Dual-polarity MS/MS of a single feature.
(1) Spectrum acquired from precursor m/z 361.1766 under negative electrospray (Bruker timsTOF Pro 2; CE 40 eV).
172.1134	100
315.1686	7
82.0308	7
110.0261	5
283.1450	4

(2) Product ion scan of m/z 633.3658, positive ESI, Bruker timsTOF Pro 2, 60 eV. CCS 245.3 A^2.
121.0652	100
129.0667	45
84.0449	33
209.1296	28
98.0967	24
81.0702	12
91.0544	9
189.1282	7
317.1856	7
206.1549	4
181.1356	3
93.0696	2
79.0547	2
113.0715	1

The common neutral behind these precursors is 316.1784 from 361.1766 as [M+HCOO]-; 316.1793 from 633.3658 as [2M+H]+.
What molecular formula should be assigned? C18H24N2O3. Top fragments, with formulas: from the [M+HCOO]- precursor, 315.1686 C18H23N2O3-, 283.1450 C17H19N2O2-, 172.1134 C12H14N-, 110.0261 C5H4NO2-, 82.0308 C4H4NO-. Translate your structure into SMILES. C1CCCC1(CNC(=O)C1CCC(=O)N1)c1ccccc1OC.
